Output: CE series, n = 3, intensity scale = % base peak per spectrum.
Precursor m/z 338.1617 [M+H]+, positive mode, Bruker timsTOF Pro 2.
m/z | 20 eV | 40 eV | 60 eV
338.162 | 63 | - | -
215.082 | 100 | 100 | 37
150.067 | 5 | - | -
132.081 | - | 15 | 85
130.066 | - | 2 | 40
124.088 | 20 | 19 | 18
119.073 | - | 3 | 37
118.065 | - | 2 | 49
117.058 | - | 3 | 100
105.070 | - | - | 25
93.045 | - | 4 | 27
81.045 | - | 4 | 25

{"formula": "C18H19N5O2", "smiles": "CCc1ccccc1-n1cc(O)c(C(=O)N(C)Cc2cnccn2)n1"}
